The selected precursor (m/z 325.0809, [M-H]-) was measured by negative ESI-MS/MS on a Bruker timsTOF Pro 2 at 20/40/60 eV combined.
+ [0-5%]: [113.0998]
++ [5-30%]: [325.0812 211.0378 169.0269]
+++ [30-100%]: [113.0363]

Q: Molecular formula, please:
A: C15H13F3N2O3
Q: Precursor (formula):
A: C15H12F3N2O3-
Q: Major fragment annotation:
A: 211.0378 C11H6F3O-
Q: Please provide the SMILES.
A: CNC(=O)CNC(=O)c1ccc(-c2cccc(C(F)(F)F)c2)o1
